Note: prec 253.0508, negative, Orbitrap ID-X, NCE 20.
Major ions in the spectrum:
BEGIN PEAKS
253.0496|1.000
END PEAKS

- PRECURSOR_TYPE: [M-H]-
- State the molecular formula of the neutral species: C15H10O4
